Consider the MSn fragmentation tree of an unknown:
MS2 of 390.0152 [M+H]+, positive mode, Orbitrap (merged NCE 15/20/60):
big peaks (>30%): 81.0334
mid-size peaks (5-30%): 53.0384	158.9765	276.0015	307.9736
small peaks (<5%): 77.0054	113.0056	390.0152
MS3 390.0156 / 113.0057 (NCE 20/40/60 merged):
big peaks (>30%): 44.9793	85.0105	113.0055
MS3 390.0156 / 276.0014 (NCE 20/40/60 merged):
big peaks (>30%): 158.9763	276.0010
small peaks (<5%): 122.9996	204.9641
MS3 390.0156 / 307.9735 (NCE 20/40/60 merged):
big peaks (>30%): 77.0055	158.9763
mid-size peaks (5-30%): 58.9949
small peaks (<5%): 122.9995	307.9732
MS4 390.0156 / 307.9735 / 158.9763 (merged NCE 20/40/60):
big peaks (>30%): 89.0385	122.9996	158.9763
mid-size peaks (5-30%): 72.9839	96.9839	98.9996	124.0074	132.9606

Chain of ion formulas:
C16H18Cl2NO2S2+, minus C11H13Cl2NOS gives C5H5OS+
C16H18Cl2NO2S2+, minus C5H6OS gives C11H12Cl2NOS+
C16H18Cl2NO2S2+, minus C5H6O gives C11H12Cl2NOS2+, minus C4H7NOS2 gives C7H5Cl2+
Question: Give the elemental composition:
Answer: C16H17Cl2NO2S2
Question: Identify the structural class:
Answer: Benzenoids > Benzene and substituted derivatives > Halobenzenes
Question: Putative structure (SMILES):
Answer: Clc1cccc(Cl)c1CSCC(=O)NCCSCc1ccco1
Question: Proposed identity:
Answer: 2-[(2,6-dichlorobenzyl)sulfanyl]-N-{2-[(2-furylmethyl)sulfanyl]ethyl}acetamide
